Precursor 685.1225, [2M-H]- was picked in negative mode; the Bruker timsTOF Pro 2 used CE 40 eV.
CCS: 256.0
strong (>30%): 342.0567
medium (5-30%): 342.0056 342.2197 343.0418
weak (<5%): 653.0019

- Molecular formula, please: C13H17N3O4S2
- formula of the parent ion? C26H33N6O8S4-
